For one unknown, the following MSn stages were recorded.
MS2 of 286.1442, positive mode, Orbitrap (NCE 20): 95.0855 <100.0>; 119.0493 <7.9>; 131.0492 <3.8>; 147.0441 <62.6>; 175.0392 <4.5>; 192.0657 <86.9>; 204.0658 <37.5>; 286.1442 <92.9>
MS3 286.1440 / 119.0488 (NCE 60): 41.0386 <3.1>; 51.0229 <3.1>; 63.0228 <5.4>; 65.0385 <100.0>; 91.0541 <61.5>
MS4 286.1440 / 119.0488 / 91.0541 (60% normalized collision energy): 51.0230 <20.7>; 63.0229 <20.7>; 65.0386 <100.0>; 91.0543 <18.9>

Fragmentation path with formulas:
C17H20NO3+, minus C9H13NO2 gives C8H7O+, minus CO gives C7H7+
adduct	[M+H-H2O]+
formula	C17H21NO4
smiles	c1ccc2c(c1)CC(C(=O)NCC1(O)CCCCC1)OC2=O
